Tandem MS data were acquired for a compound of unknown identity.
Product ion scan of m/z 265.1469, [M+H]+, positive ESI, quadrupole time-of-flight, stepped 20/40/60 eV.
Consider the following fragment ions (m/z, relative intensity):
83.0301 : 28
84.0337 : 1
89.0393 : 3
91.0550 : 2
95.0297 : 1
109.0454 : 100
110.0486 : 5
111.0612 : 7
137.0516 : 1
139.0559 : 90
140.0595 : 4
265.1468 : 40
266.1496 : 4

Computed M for [M+H]+: 265.1469 - 1.0073 = 264.1396
Within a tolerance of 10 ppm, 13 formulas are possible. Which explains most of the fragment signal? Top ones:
C10H18F2N4O2 -0.6 ppm, 18%
C11H22FN2O2P -2.5 ppm, 18%
C13H17FN4O +3.7 ppm, 97%
C16H16N4 +8.1 ppm, 39%
C10H21FN4OS -9.0 ppm, 17%
C16H16N4 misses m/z 109.0454; C13H17FN4O gets it as C7H6F+.
Highest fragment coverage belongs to C13H17FN4O, which deviates by +3.7 ppm and has RDBE 7.
So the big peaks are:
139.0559 C8H8FO+, loss of C5H10N4
111.0612 C7H8F+, loss of C6H10N4O
109.0454 C7H6F+, loss of C6H12N4O; fluorobenzyl
83.0301 C5H4F+, loss of C8H14N4O
Answer: C13H17FN4O, COc1ccc(F)cc1CNc1nnc(C(C)C)[nH]1
